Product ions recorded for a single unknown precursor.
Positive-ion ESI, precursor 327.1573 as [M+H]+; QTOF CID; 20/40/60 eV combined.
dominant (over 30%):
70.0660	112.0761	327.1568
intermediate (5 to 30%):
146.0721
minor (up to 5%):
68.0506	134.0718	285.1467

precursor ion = C16H19N6O2+
fragments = 146.0721 C8H8N3+; 134.0718 C7H8N3+; 112.0761 C6H10NO+; 70.0660 C4H8N+
diagnostic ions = 70.0660 = pyrrolinium (proline/pyrrolidine immonium)
formula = C16H18N6O2
name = 1-{2-[5-({5-methyl-1H-pyrazolo[3,4-b]pyridin-1-yl}methyl)-1,2,4-oxadiazol-3-yl]pyrrolidin-1-yl}ethan-1-one
smiles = CC(=O)N1CCCC1c1noc(Cn2ncc3cc(C)cnc32)n1
